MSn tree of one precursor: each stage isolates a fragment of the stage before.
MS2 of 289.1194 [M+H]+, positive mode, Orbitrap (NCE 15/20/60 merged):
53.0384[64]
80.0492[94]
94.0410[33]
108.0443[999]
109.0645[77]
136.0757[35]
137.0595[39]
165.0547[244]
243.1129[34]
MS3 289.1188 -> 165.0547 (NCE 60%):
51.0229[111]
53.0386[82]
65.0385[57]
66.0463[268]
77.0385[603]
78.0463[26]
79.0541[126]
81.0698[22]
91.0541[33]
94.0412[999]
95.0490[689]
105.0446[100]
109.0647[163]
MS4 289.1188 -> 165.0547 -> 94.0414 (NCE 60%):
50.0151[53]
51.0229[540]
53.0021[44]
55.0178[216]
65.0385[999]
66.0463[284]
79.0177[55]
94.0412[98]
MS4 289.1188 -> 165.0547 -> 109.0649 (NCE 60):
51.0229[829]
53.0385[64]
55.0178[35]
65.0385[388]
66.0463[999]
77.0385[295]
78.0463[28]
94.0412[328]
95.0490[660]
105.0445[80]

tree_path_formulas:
C15H17N2O4+ -(C6H8N2O)-> C9H9O3+ -(C3H3O2)-> C6H6O+
C15H17N2O4+ -(C6H8N2O)-> C9H9O3+ -(C2O2)-> C7H9O+
Formula	C15H16N2O4
Smiles	c1cc(OC)ccc1C(NC(=O)c1c[nH]cc1C)C(=O)O
